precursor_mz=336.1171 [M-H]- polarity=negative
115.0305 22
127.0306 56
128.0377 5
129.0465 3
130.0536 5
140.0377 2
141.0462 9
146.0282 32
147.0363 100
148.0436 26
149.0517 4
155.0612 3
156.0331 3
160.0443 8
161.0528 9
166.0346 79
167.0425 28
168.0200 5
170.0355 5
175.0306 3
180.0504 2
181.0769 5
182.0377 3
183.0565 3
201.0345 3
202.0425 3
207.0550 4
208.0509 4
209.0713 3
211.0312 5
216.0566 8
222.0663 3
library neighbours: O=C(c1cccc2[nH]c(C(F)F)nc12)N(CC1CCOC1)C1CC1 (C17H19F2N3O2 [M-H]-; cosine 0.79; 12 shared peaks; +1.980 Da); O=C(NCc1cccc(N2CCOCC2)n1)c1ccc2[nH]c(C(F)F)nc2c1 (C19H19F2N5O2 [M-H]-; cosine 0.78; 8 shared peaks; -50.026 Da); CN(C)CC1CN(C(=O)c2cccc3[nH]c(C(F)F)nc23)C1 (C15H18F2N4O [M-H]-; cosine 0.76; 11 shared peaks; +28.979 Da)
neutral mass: 337.1238
candidate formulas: C16H17F2N3O3 (+1.7 ppm), C21H20ClNO (+3.1 ppm), C24H16FN (-6.8 ppm); 59 CHNOPSFCl formulas within 10 ppm
formula: C16H17F2N3O3
fragments: 166.0346 C8H4F2N2-; 147.0363 C8H4FN2-; 127.0306 C8H3N2-
groups: amide, benzene ring, morpholine, imidazole
smiles: O=C(c1cccc2[nH]c(C(F)F)nc12)N1CCOC2(CCOC2)C1
instrument: Bruker timsTOF Pro 2
collision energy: 60 eV
ccs: 171.6
